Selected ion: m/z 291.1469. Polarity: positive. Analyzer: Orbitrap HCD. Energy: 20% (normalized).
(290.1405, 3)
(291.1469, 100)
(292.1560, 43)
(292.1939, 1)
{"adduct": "[M]+", "neutral_mass": "291.1484", "candidate_formulas": "C16H21NO4 (+1.3 ppm), C14H23F2NOS (+2.1 ppm), C9H18F5N5 (-2.7 ppm), C17H17N5 (-3.3 ppm), C11H22ClN5O2 (+4.3 ppm); 8 CHNOPSFCl formulas within 5 ppm", "formula": "C17H17N5", "precursor_ion": "C17H17N5+", "rdbe": "12", "groups": "aniline nitrogen; benzene ring; pyrimidine", "smiles": "Cc1cc(N)nc(Nc2ccc(Nc3ccccc3)cc2)n1"}
